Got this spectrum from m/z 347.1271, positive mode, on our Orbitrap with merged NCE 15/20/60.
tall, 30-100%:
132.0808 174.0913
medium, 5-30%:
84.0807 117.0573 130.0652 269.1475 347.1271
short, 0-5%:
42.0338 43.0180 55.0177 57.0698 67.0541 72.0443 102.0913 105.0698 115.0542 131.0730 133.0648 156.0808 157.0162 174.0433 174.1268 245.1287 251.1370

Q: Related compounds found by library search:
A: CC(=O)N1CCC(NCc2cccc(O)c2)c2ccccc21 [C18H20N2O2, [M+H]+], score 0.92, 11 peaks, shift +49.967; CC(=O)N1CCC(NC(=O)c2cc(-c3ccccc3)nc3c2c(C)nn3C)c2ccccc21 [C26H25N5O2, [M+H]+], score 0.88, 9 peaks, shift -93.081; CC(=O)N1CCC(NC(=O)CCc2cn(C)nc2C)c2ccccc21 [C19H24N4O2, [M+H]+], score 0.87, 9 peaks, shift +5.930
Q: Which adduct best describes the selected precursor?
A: [M+H]+
Q: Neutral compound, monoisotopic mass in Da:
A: 346.1197
Q: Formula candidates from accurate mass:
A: C14H22N2O6S (-0.1 ppm), C17H19ClN4O2 (+0.5 ppm), C15H18N6O2S (-4.0 ppm), C10H16ClFN10O (+4.9 ppm); 45 CHNOPSFCl formulas within 5 ppm
Q: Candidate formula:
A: C17H19ClN4O2
Q: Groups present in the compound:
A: amide, benzene ring, pyrazole, aryl chloride
Q: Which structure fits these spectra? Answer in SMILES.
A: CC(=O)N1CCC(NC(=O)CCn2cc(Cl)cn2)c2ccccc21
